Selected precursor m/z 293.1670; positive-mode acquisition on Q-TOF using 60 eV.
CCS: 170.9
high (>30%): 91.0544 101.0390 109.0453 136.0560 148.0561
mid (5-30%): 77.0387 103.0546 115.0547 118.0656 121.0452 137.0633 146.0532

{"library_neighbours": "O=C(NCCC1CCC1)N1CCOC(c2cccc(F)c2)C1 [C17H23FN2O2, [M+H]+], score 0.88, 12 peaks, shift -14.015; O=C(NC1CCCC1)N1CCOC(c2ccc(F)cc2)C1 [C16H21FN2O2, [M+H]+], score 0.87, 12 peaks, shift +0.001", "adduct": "[M+H]+", "neutral_mass": "292.1587", "candidate_formulas": "C9H21FN8S (+1.1 ppm), C16H21FN2O2 (+3.5 ppm), C11H19F3N6 (-8.9 ppm); 17 CHNOPSFCl formulas within 10 ppm", "formula": "C16H21FN2O2", "precursor_ion": "C16H22FN2O2+", "fragments": "148.0561 C9H7FN+, 136.0560 C8H7FN+, 109.0453 C7H6F+, 101.0390 C8H5+, 91.0544 C7H7+", "diagnostic_ions": "109.0453 = fluorobenzyl, 91.0544 = benzyl/tropylium, 77.0387 = phenyl", "smiles": "O=C(NCCC1CC1)N1CCOC(c2cccc(F)c2)C1"}
